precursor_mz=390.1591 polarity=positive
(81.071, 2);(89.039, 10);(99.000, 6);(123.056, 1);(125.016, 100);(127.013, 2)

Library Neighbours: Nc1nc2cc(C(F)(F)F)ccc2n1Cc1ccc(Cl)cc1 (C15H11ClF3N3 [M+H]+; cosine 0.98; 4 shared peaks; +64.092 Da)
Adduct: [M+H]+
Candidate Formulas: C20H24ClN3O3 (+3.1 ppm), C19H24N3O4P (+3.5 ppm), C18H20FN5O4 (+4.9 ppm), C14H24F4N3O3P (+6.9 ppm); 104 CHNOPSFCl formulas within 10 ppm
Formula: C20H24ClN3O3
Fragments: 125.016 C7H6Cl+; 89.039 C7H5+
Smiles: Cc1nn(Cc2ccccc2Cl)c(C)c1C(=O)NC1CCC(C(=O)O)CC1
Name: 4-{1-[(2-chlorophenyl)methyl]-3,5-dimethyl-1H-pyrazole-4-amido}cyclohexane-1-carboxylic acid
Instrument: Bruker timsTOF Pro 2
Collision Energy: 60 eV
Ccs: 200.5
